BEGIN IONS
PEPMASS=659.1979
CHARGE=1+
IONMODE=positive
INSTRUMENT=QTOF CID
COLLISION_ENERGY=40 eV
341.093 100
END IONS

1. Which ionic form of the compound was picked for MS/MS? [2M+Na]+
2. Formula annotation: C16H18N2O3S
